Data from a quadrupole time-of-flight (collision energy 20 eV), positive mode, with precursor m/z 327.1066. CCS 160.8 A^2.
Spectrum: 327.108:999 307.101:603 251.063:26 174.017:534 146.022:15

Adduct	[M+H]+
Neutral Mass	326.0991
Neutral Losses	FH (hydrogen fluoride) to 307.101
Formula	C14H13F3N4O2
Rdbe	9
Groups	amide; pyridine; pyrrolidine; trifluoromethyl
Smiles	C1CC(c2nc(C)no2)CN1C(=O)c1cccnc1C(F)(F)F
